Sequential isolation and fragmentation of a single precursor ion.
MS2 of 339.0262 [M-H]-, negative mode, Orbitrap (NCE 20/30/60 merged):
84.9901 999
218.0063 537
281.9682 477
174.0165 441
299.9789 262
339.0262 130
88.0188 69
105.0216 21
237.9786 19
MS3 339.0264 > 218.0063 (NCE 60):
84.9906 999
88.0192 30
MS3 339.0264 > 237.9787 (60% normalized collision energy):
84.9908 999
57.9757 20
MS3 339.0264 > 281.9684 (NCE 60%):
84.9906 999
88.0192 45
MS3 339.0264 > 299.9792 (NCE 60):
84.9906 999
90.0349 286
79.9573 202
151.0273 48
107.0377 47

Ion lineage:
C11H10F3N2O5S- -(C4H7NO2)-> C7H3F3NO3S-
C11H10F3N2O5S- -(C3H7N)-> C8H3F3NO5S-
C11H10F3N2O5S- -(FH6N)-> C11H4F2NO5S-
{"formula": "C11H11F3N2O5S", "smiles": "O=C(O)c1ccc(OC(F)(F)F)c(NS(=O)(=O)N2CCC2)c1"}
